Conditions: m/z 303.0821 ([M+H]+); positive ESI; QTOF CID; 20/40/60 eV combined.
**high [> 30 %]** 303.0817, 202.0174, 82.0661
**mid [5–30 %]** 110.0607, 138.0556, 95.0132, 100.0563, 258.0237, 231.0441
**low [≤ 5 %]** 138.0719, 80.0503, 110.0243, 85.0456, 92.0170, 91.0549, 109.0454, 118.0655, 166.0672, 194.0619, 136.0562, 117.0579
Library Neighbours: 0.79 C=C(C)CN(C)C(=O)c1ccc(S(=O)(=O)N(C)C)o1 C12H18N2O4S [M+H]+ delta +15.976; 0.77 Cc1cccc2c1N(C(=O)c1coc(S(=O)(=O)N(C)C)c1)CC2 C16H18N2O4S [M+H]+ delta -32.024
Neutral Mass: 302.0737
Formula: C12H15FN2O4S
Precursor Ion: C12H16FN2O4S+
Fragments: 258.0237 C10H9FNO4S+; 202.0174 C7H8NO4S+; 100.0563 C5H7FN+; 95.0132 C5H3O2+; 82.0661 C5H8N+
Neutral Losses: C2H7N (dimethylamine or ethylamine) to 258.0237
Groups: amide, sulfonamide, furan
Smiles: CN(C)S(=O)(=O)c1ccc(C(=O)N2CCC=C(F)C2)o1
Name: 5-(5-fluoro-1,2,3,6-tetrahydropyridine-1-carbonyl)-N,N-dimethylfuran-2-sulfonamide
